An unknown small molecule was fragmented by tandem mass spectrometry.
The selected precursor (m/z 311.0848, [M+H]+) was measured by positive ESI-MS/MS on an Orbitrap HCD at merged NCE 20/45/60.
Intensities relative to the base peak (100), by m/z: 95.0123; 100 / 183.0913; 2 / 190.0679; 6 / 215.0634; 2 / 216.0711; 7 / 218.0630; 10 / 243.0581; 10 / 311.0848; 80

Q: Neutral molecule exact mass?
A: 310.0776
Q: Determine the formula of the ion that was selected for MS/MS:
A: C17H15N2O2S+
Q: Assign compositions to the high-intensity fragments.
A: 243.0581 C13H11N2OS+; 216.0711 C12H12N2S+; 95.0123 C5H3O2+
Q: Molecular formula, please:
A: C17H14N2O2S
Q: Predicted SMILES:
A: c1coc(C(=O)N=c2sc3c(n2C)-c2ccccc2CC3)c1
